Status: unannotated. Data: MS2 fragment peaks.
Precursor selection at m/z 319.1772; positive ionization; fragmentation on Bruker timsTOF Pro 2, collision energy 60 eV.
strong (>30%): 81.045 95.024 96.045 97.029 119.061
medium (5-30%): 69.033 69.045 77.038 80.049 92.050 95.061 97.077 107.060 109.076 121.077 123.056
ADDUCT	[M+H]+
FORMULA	C16H22N4O3
SMILES	CCn1nccc1C1OCCC1C(=O)N(C)Cc1cc(C)on1
